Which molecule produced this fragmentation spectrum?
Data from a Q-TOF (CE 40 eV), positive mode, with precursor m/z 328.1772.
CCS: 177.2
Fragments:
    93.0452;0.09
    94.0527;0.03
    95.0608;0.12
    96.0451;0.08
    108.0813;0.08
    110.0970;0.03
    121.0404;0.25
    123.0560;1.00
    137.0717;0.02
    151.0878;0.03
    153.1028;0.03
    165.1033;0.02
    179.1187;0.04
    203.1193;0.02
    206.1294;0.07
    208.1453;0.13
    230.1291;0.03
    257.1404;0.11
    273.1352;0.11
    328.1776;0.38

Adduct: [M+H]+
Neutral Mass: 327.1695
Fragments: 208.1453 C11H18N3O+, 123.0560 C6H7N2O+, 121.0404 C6H5N2O+, 95.0608 C5H7N2+, 93.0452 C5H5N2+
Formula: C17H21N5O2
Smiles: CCc1nnc(C23CCCC2CN(C(=O)c2ccnnc2C)C3)o1
